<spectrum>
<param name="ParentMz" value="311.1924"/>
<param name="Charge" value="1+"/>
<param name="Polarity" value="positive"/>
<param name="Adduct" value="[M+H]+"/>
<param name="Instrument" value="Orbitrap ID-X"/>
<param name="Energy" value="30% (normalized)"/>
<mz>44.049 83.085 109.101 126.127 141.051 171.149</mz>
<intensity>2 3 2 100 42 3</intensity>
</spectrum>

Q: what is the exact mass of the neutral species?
310.1857
Which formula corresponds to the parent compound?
C17H24F2N2O
Note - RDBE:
6
Q: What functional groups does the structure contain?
amide; primary amine; benzene ring; aryl fluoride
Record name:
2-amino-3-cyclohexyl-N-[1-(3,4-difluorophenyl)ethyl]propanamide
Best-matching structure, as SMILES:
C(=O)(NC(C)c1ccc(F)c(F)c1)C(N)CC1CCCCC1
